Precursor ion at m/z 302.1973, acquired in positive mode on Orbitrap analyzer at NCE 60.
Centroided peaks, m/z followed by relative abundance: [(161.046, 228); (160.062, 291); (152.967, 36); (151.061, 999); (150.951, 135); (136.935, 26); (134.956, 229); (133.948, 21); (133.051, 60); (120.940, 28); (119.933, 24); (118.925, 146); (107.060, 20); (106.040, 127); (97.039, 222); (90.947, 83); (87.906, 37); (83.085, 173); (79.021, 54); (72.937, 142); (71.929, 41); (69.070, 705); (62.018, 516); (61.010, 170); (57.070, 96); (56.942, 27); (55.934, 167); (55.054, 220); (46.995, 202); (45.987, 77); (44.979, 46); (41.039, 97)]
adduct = [M+H]+
formula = C16H23N5O
smiles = c12ncccn1nc(CC(=O)NCC1CCC(C)(C)CC1)n2
